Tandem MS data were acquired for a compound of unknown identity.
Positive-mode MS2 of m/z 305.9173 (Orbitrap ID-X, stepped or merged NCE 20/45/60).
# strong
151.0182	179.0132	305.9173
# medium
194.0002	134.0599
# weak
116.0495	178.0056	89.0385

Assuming [M+H]+, subtracting the adduct gives 305.9173 - 1.0073 = 304.9100 Da for the neutral.
The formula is C9H5ClINO (-1.4 ppm, RDBE 7).
Product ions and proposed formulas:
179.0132 C9H6ClNO+, loss of an iodine radical (I)
151.0182 C8H6ClN+, loss of CIO
These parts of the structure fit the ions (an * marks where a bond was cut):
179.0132 *c1cc(Cl)c2cccnc2c1O
Class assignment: Organoheterocyclic compounds > Quinolines and derivatives > Haloquinolines
Structure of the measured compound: clioquinol, C9H5ClINO, c1ccnc2c(O)c(I)cc(Cl)c12.
